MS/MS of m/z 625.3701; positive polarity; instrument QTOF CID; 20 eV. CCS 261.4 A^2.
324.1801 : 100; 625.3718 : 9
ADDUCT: [2M+Na]+
FORMULA: C16H23N5O
RDBE: 8
